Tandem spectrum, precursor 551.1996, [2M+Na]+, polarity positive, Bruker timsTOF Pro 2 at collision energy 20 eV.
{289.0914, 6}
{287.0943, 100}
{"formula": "C12H16N4OS", "fragments": "287.0943 C12H16N4NaOS+"}
